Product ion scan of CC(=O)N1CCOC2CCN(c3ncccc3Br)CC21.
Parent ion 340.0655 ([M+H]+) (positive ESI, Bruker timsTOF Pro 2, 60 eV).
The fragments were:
82.066(9) (C5H8N+) | 100.077(27) (C5H10NO+) | 105.045(11) (C6H5N2+) | 126.092(9) (C7H12NO+) | 155.945(70) (C5H3BrN+) | 157.077(9) (C10H9N2+) | 171.964(16) (C5H5BrN2+) | 182.956(15) (C6H4BrN2+) | 184.972(100) (C6H6BrN2+) | 196.972(23) (C7H6BrN2+) | 198.986(7) (C7H8BrN2+) | 208.972(19) (C8H6BrN2+) | 210.988(7) (C8H8BrN2+) | 225.003(12) (C9H10BrN2+) | 237.003(26) (C10H10BrN2+) | 255.014(28) (C10H12BrN2O+)
